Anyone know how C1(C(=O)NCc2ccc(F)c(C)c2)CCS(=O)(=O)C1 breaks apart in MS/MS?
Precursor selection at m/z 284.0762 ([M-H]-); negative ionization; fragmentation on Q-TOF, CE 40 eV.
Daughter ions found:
#Mass | Height | annotation
90.9863 | 100 | C2H3O2S-
63.9631 | 46 | O2S-
64.9711 | 15 | HO2S-
